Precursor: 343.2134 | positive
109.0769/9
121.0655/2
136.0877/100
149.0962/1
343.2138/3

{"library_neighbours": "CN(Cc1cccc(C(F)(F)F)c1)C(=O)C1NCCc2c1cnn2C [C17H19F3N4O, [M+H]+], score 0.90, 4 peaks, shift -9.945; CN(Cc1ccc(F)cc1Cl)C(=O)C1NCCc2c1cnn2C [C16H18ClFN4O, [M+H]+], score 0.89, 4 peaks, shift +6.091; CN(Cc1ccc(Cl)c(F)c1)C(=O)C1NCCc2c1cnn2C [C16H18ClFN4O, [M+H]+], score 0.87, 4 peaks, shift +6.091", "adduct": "[M+H]+", "neutral_mass": "342.2056", "formula": "C19H26N4O2", "precursor_ion": "C19H27N4O2+", "smiles": "CCOc1ccc(CCN(C)C(=O)C2NCCc3c2cnn3C)cc1", "instrument": "Bruker timsTOF Pro 2", "collision_energy": "20/40/60 eV combined", "ccs": "180.8"}
